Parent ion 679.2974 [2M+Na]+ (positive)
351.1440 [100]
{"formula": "C17H20N4O3", "instrument": "Bruker timsTOF Pro 2", "collision_energy": "60 eV", "ccs": "252.9"}
